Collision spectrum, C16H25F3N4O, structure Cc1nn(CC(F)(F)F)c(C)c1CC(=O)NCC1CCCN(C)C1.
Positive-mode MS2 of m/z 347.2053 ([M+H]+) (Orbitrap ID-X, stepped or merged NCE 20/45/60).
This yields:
ions <- data.frame(productMz = c(347.2050, 246.1038, 232.1062, 221.0898, 219.0743, 191.0790, 143.0369, 129.1384, 124.0366, 112.1117, 110.0961, 98.0961, 84.0804, 70.0648, 58.0649, 44.0493),
  I = c(75, 2, 3, 5, 4, 100, 2, 11, 8, 50, 10, 12, 5, 3, 33, 3),
  ann = c("C16H26F3N4O+", NA, "C10H13F3N3+", "C9H12F3N2O+", "C9H10F3N2O+", "C8H10F3N2+", NA, "C7H17N2+", NA, "C7H14N+", "C7H12N+", "C6H12N+", "C5H10N+", "C4H8N+", "C3H8N+", "C2H6N+"))
